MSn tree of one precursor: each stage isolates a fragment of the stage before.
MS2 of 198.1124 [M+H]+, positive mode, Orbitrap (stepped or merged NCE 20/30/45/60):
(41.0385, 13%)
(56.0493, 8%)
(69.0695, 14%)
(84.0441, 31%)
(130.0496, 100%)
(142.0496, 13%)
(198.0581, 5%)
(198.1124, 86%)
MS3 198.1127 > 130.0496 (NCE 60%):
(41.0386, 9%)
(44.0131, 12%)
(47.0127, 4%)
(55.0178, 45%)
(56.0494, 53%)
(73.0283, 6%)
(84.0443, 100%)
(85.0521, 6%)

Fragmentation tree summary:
C10H16NO3+ -(C5H8)-> C5H8NO3+
{"formula": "C10H15NO3", "smiles": "C1C(C(=O)O)CC(=O)N1C1CCCC1", "name": "1-cyclopentyl-5-oxopyrrolidine-3-carboxylic acid"}
